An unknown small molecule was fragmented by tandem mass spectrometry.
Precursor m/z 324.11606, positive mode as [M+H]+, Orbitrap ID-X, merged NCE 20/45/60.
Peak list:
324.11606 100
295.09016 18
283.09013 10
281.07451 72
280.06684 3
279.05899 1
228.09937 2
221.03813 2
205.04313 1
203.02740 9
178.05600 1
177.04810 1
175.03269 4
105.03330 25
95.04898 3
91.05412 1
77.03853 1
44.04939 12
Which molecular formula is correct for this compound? C18H17N3OS. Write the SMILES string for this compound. CN1CCc2nc(SCC(=O)c3ccccc3)c(C#N)cc2C1.
